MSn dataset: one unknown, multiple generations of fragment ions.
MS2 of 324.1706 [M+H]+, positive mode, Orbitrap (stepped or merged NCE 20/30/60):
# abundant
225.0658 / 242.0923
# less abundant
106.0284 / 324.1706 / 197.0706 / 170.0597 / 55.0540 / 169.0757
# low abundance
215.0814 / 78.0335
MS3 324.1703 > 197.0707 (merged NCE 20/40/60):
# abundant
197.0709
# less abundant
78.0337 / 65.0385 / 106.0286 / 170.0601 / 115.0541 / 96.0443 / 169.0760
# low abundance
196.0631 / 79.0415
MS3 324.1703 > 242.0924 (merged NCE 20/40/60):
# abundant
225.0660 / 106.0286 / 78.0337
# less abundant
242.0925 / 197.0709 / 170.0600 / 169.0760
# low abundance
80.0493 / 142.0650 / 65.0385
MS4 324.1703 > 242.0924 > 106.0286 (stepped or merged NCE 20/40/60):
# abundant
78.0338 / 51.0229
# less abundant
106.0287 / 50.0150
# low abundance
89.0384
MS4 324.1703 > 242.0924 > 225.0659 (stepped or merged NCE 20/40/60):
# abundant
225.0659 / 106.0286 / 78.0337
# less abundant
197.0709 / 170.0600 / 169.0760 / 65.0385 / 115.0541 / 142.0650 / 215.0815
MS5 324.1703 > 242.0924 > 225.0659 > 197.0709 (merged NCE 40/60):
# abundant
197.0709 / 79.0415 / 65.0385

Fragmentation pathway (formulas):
C19H22N3O2+ -(C7H13NO)-> C12H9N2O+
C19H22N3O2+ -(C6H10)-> C13H12N3O2+ -(C7H8N2O)-> C6H4NO+
C19H22N3O2+ -(C6H10)-> C13H12N3O2+ -(H3N)-> C13H9N2O2+ -(CO)-> C12H9N2O+
Question: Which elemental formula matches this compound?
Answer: C19H21N3O2
Question: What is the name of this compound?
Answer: N-{3-[(cyclohexylamino)carbonyl]phenyl}nicotinamide
Question: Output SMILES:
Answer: c1cc(NC(=O)c2cccnc2)cc(C(=O)NC2CCCCC2)c1
